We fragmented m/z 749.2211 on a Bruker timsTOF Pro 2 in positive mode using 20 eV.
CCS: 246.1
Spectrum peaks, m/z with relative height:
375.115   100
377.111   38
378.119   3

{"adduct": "[2M+H]+", "neutral_mass": "374.1067", "formula": "C16H23ClN2O4S"}
